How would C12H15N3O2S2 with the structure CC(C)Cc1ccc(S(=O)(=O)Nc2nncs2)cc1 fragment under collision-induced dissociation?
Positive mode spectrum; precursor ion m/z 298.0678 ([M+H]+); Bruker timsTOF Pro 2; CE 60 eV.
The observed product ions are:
over 30% | 91.0551
5 to 30% | 105.0706,77.0391,117.0710,103.0550,115.0552,79.0543
up to 5% | 93.0718
CCS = 170.3
